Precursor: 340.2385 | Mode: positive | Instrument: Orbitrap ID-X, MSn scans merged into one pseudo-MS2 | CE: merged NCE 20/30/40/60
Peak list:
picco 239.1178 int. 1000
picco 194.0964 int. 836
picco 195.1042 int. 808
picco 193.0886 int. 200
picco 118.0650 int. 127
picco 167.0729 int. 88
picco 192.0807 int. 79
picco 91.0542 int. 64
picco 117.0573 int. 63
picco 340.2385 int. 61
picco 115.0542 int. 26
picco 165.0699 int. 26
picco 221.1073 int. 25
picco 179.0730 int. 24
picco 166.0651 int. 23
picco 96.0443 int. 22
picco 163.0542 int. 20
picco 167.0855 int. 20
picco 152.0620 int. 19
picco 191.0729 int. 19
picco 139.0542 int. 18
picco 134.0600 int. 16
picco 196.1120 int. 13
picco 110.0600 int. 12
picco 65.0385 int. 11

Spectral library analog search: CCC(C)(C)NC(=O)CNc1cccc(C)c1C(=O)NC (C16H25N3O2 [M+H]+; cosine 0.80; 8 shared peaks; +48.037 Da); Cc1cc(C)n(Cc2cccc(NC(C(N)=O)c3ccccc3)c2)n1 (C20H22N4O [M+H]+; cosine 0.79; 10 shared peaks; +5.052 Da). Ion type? [M+H]+. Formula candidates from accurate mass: C21H29N3O (+0.5 ppm), C13H33N5O3S (+2.4 ppm), C19H34NO2P (-4.4 ppm), C20H34ClNO (-4.9 ppm); 9 CHNOPSFCl formulas within 5 ppm. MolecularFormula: C21H29N3O. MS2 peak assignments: 239.1178 C15H15N2O+, 195.1042 C14H13N+, 194.0964 C14H12N+. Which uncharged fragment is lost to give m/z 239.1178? C6H15N. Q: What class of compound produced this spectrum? Pheniramines. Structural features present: amide, tertiary amine, benzene ring, pyridine. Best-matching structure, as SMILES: CC(C)N(CCC(C(N)=O)(c1ccccc1)c1ccccn1)C(C)C. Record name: disopyramide.
